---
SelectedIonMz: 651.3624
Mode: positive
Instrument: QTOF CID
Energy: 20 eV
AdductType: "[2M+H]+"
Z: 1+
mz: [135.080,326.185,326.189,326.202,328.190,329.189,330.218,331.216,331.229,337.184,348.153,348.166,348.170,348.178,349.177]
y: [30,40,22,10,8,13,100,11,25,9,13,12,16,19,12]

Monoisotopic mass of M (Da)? 325.1790
Determine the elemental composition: C19H23N3O2
Elemental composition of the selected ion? C38H47N6O4+
Assign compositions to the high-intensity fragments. 326.185 C19H24N3O2+, 135.080 C9H11O+
Calc. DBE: 10
Structure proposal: Cc1cc(C2CCCN(C(=O)Cc3ccc4c(c3)CCO4)C2)n[nH]1
